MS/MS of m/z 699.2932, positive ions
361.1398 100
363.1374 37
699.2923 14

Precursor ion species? [2M+Na]+
Which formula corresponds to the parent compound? C16H23ClN4O2
Instrument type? Bruker timsTOF Pro 2
Which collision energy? 20 eV
CCS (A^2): 264.4
